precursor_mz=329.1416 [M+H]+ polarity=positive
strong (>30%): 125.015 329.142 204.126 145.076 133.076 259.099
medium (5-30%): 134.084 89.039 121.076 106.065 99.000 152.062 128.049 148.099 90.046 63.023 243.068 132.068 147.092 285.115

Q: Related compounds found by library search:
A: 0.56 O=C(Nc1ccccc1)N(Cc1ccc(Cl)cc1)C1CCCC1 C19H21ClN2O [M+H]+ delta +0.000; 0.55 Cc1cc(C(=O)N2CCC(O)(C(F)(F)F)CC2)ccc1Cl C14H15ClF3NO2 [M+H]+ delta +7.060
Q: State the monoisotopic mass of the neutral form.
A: 328.1342
Q: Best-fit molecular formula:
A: C19H21ClN2O
Q: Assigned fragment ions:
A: 204.126 C12H16N2O+; 145.076 C9H9N2+; 125.015 C7H6Cl+
Q: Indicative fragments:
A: 125.015 = chlorobenzyl
Q: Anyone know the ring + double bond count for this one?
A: 10
Q: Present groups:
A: ketone, aniline nitrogen, benzene ring, piperidine, aryl chloride
Q: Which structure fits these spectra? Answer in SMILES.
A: CC1CCN(c2cc(N)cc(C(=O)c3ccc(Cl)cc3)c2)CC1
Q: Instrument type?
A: Orbitrap ID-X, MSn scans merged into one pseudo-MS2
Q: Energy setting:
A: merged NCE 20/40/45/60
